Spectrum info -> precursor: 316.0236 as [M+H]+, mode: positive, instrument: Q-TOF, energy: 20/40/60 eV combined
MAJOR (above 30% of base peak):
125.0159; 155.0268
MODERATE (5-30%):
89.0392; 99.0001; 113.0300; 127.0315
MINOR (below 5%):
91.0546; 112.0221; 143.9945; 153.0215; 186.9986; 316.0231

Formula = C13H14ClNO2S2
Smiles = COc1ccc(Cl)cc1CS(=O)Cc1csc(C)n1
